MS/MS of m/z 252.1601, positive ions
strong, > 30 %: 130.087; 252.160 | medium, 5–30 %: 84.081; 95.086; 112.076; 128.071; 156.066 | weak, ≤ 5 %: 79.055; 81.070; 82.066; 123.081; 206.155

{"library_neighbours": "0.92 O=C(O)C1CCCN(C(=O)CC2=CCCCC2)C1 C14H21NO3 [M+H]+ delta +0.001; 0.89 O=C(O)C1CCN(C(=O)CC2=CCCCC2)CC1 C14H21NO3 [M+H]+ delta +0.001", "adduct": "[M+H]+", "neutral_mass": "251.1521", "formula": "C14H21NO3", "fragments": "156.066 C7H10NO3+, 130.087 C6H12NO2+, 128.071 C6H10NO2+, 95.086 C7H11+, 84.081 C5H10N+", "rdbe": "5", "smiles": "CC1(C(=O)O)CCN(C(=O)CC2=CCCCC2)C1", "instrument": "Bruker timsTOF Pro 2", "collision_energy": "stepped 20/40/60 eV", "ccs": "159.3"}
